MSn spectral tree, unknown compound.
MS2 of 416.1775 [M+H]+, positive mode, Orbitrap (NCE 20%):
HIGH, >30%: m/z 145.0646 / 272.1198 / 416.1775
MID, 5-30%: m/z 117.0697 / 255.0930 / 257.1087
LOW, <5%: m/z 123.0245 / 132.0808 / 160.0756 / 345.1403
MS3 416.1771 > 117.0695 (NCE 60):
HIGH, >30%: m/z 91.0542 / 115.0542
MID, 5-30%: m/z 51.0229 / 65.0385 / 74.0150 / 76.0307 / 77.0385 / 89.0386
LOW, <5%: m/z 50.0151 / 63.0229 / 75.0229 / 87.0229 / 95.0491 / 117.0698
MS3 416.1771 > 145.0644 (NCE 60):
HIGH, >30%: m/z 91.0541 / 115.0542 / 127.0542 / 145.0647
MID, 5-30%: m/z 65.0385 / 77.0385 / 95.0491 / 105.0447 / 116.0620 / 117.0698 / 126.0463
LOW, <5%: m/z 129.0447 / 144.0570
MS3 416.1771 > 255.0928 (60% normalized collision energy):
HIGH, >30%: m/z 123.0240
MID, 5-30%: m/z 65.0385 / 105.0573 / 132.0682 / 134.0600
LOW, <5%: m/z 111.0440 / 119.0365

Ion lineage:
C25H23FN3O2+ -(C16H14FN3O2)-> C9H9+
C25H23FN3O2+ -(C15H14FN3O)-> C10H9O+
C25H23FN3O2+ -(C10H11NO)-> C15H12FN2O+
FORMULA	C25H22FN3O2
SMILES	CC(=NNC(=O)C1CC1c1ccccc1)c1cccc(NC(=O)c2ccccc2F)c1
